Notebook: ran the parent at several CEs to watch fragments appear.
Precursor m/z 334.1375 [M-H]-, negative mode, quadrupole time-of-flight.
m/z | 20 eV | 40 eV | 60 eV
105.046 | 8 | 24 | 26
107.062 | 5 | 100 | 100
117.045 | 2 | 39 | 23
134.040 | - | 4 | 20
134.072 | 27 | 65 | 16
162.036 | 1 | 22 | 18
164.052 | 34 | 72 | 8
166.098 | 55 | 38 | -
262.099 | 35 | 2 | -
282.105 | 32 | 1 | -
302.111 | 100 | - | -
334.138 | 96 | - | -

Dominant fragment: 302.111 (C16H14F2N3O-) at low energy, 107.062 (C6H7N2-) at high energy.
FORMULA	C17H19F2N3O2
SMILES	COC1CC(c2ncc[nH]2)N(C(=O)CCc2cccc(F)c2F)C1
